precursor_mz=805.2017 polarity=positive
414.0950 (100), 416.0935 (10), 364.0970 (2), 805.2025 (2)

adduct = [2M+Na]+
formula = C20H19F2NO3S
instrument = Bruker timsTOF Pro 2
collision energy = 20/40/60 eV combined
ccs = 273.3
